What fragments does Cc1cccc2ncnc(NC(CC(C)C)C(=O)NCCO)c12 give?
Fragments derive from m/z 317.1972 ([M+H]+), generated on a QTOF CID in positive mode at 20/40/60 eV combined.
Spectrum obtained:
dominant, above 30% of base peak | 172.087 / 228.150 / 317.198
intermediate, 5-30% | 143.061 / 145.076 / 157.064 / 160.087 / 170.072 / 184.087 / 186.103 / 256.145
minor, below 5% | 144.068 / 155.061 / 159.087 / 169.076 / 198.103
Collision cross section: 179.2
